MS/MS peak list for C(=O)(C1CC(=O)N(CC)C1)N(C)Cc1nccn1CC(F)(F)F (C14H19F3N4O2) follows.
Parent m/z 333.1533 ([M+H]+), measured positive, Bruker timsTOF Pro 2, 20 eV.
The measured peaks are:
S, above 30% of base peak: m/z 163.0484 [C6H6F3N2+]	333.1540 [C14H20F3N4O2+]
M, 5-30%: m/z 151.0484 [C5H6F3N2+]	194.0902 [C7H11F3N3+]	276.0953 [C11H13F3N3O2+]
CCS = 166.7
